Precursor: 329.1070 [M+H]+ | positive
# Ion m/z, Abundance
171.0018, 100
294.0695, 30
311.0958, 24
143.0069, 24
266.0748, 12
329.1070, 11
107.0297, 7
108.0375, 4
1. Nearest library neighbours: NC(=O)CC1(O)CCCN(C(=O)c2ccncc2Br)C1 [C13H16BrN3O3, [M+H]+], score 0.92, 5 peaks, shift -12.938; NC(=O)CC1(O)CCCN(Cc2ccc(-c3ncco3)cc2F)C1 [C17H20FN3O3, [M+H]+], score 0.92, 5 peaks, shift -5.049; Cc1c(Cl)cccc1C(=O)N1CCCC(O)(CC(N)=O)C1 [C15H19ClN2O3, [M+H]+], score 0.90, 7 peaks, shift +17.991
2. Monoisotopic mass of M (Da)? 328.0990
3. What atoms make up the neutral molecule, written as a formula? C15H18ClFN2O3
4. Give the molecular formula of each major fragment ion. 311.0958 C15H17ClFN2O2+, 294.0695 C15H14ClFNO2+, 266.0748 C14H14ClFNO+, 171.0018 C8H5ClFO+, 143.0069 C7H5ClF+
5. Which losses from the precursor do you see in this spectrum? H2O (water) to 311.0958
6. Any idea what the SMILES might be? Cc1ccc(C(=O)N2CCCC(O)(CC(N)=O)C2)c(F)c1Cl
7. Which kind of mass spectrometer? Bruker timsTOF Pro 2
8. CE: 20/40/60 eV combined
9. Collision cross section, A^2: 171.0
